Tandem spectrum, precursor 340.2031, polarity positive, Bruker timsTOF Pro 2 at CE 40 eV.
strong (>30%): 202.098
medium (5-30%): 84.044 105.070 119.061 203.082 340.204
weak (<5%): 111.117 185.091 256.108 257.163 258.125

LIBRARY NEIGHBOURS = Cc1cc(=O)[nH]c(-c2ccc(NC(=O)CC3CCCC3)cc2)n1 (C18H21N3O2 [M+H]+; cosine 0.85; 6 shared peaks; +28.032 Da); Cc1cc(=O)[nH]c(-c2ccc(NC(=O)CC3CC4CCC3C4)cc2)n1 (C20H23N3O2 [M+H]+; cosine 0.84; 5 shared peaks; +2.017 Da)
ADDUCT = [M+H]+
FORMULA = C20H25N3O2
FRAGMENTS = 202.098 C11H12N3O+; 105.070 C8H9+; 84.044 C4H6NO+
SMILES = Cc1cc(=O)[nH]c(-c2ccc(NC(=O)C3CCCCC3(C)C)cc2)n1
